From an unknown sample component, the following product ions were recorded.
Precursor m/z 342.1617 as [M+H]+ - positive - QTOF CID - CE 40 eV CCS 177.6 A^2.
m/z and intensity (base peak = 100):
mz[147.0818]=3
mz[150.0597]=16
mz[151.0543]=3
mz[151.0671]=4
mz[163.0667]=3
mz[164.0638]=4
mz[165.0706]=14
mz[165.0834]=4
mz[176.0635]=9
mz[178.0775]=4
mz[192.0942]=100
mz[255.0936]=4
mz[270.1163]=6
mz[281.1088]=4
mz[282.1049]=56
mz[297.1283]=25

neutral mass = 341.1540
formula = C19H20FN3O2
rdbe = 11
groups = methoxy, aniline nitrogen, benzene ring, morpholine, imidazole, aryl fluoride
smiles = c12cc(F)ccc1nc(N1CCOC(c3ccc(OC)cc3)C1)n2C
